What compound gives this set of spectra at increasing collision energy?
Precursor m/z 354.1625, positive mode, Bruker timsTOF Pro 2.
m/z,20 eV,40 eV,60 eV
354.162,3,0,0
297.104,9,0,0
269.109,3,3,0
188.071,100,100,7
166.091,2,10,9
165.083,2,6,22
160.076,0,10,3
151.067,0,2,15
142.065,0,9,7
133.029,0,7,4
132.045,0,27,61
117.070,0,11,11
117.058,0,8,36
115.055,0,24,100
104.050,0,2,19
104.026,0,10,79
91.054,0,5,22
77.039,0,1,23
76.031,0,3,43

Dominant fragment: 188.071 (C11H10NO2+) at low energy, 115.055 (C9H7+) at high energy.
- Adduct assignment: [M+H]+
- Give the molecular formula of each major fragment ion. 188.071 C11H10NO2+, 165.083 C9H10FN2+, 151.067 C8H8FN2+, 117.070 C9H9+, 117.058 C8H7N+, 115.055 C9H7+, 91.054 C7H7+, 77.039 C6H5+
- Composition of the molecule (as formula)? C20H20FN3O2
- Propose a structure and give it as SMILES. CN1CCN(C(=O)c2cccc(C(=O)NC3CC3)c2)c2cc(F)ccc21
